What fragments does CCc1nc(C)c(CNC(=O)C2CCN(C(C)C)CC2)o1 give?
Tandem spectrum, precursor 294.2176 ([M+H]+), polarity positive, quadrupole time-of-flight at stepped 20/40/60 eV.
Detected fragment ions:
|| m/z || intensità ||
|| 84.082 || 31 ||
|| 94.066 || 21 ||
|| 112.076 || 63 ||
|| 124.076 || 665 ||
|| 126.128 || 22 ||
|| 154.123 || 346 ||
|| 171.150 || 40 ||
|| 294.218 || 999 ||
